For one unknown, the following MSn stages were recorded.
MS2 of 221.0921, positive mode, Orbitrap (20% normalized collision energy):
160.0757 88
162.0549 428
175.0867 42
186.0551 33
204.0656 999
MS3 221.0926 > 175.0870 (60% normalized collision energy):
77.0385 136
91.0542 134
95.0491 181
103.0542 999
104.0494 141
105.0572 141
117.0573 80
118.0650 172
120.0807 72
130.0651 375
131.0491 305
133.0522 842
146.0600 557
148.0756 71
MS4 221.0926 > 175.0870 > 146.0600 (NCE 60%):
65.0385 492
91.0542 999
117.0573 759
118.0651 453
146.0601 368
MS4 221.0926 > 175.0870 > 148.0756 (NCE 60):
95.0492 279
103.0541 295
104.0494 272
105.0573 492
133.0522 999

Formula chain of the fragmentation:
C11H13N2O3+ -(CH2O2)-> C10H11N2O+ -(CH3N)-> C9H8NO+
C11H13N2O3+ -(CH2O2)-> C10H11N2O+ -(CHN)-> C9H10NO+
adduct	[M+H]+
formula	C11H12N2O3
class	Indoles and derivatives / Tryptamines and derivatives
smiles	NC(Cc1c[nH]c2ccc(O)cc12)C(=O)O
name	5-hydroxy-L-tryptophan
